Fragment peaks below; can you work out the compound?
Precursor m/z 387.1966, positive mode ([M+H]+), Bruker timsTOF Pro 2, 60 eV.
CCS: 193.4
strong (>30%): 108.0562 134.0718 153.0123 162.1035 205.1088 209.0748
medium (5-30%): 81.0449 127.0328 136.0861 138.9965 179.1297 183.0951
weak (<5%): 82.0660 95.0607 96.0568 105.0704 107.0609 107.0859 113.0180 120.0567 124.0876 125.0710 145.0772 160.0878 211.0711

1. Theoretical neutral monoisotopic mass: 386.1889
2. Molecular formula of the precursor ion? C19H27N6OS+
3. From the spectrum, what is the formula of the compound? C19H26N6OS
4. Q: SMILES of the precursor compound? CCC1CCc2nc(NC(=O)NC3CCN(c4cccnn4)CC3)sc2C1
5. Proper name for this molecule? 3-(6-ethyl-4,5,6,7-tetrahydro-1,3-benzothiazol-2-yl)-1-[1-(pyridazin-3-yl)piperidin-4-yl]urea
